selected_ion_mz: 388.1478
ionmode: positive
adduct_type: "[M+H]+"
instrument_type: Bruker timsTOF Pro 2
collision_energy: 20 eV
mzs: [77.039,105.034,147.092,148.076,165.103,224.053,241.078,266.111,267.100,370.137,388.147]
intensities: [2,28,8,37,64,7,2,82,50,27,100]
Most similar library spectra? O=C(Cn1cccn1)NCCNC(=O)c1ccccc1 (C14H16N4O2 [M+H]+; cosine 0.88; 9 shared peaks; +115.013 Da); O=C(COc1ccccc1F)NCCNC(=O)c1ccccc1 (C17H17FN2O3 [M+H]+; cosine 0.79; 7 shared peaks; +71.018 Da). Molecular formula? C20H19F2N3O3. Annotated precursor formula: C20H20F2N3O3+. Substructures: amide; lactam; benzene ring; aryl fluoride. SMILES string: O=C(NCCNC(=O)C1CCN(c2ccc(F)c(F)c2)C1=O)c1ccccc1. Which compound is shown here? N-(2-{[1-(3,4-difluorophenyl)-2-oxopyrrolidin-3-yl]formamido}ethyl)benzamide.
